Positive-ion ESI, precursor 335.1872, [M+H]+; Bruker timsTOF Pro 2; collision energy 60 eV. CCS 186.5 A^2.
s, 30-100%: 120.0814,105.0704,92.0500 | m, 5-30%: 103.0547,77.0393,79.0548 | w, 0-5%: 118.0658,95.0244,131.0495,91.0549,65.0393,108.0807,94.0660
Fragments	120.0814 C8H10N+; 105.0704 C8H9+; 103.0547 C8H7+; 92.0500 C6H6N+; 77.0393 C6H5+
Diagnostic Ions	77.0393 = phenyl
Formula	C20H22N4O
Smiles	Cc1cccnc1CCNC(=O)c1ccn(CCc2ccccc2)n1
